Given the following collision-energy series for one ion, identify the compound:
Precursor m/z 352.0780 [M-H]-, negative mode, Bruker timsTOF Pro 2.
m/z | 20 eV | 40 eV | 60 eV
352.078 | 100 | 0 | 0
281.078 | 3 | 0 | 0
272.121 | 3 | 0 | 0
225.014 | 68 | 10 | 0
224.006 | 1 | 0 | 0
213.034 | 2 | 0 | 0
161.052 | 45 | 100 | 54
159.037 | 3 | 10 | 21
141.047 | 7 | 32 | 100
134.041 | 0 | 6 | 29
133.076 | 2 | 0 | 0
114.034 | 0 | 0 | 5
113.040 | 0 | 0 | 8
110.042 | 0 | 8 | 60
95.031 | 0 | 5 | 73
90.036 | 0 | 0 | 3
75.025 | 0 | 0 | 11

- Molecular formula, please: C15H16FN3O4S
- Molecular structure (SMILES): O=C(O)C1CCCCN1S(=O)(=O)c1cnn(-c2ccccc2F)c1
